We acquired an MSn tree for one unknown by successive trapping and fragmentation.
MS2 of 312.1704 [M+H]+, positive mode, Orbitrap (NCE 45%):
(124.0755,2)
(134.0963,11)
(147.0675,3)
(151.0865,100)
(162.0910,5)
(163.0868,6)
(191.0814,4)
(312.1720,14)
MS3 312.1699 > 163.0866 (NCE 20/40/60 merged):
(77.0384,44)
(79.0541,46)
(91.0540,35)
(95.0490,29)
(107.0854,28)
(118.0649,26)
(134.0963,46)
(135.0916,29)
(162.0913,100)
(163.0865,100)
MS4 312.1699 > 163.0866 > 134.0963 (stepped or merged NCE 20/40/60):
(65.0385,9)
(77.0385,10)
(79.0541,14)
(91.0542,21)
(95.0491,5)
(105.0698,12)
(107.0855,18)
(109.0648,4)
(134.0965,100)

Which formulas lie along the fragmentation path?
C18H22N3O2+ -(C9H11NO)-> C9H11N2O+
1. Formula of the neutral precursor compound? C18H21N3O2
2. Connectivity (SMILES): Cc1cccc(NC(=O)Cn2cnc3c(c2=O)CCCC3)c1C
